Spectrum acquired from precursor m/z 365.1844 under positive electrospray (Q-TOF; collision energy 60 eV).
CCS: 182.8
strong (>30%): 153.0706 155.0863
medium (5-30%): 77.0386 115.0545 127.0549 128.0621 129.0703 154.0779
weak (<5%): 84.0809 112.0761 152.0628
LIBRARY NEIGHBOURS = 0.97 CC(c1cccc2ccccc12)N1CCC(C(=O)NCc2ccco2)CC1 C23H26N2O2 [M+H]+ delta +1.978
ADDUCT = [M+H]+
NEUTRAL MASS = 364.1762
FORMULA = C20H23F3N2O
DIAGNOSTIC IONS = 84.0809 = tetrahydropyridinium (piperidine type), 77.0386 = phenyl
SMILES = CC(c1cccc2ccccc12)N1CCC(C(=O)NCC(F)(F)F)CC1
